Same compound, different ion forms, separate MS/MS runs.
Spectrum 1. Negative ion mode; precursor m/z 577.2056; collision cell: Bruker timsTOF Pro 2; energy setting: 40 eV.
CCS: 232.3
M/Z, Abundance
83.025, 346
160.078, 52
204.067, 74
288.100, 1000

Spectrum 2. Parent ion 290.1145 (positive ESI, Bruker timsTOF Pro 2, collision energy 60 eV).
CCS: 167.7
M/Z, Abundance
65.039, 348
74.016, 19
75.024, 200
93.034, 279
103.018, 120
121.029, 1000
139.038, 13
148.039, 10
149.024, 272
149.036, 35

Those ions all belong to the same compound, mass 289.1064 from 577.2056 as [2M-H]-, 289.1072 from 290.1145 as [M+H]+.
Formula	C14H15N3O4
Fragments	from the [M+H]+ precursor, 149.024 C8H5O3+, 121.029 C7H5O2+, 103.018 C7H3O+, 93.034 C6H5O+, 75.024 C6H3+
Smiles	CCC(NC(=O)c1cccc(C(=O)O)c1)c1noc(C)n1
